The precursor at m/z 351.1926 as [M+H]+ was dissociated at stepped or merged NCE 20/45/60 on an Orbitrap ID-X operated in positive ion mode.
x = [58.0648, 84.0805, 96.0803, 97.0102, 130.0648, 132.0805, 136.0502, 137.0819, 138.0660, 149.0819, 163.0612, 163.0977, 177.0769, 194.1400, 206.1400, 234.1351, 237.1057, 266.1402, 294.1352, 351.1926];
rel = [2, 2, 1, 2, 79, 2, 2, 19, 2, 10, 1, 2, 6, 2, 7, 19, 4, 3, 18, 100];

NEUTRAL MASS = 350.1855
FRAGMENTS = 294.1352 C16H16N5O+; 234.1351 C11H16N5O+; 149.0819 C7H9N4+; 137.0819 C6H9N4+; 130.0648 C9H8N+
FORMULA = C19H22N6O
RDBE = 12
GROUPS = amide, tertiary amine, aniline nitrogen, benzene ring, indole, piperazine, pyrimidine
SMILES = CN1CCN(c2cc(NC(=O)Cn3ccc4ccccc43)ncn2)CC1
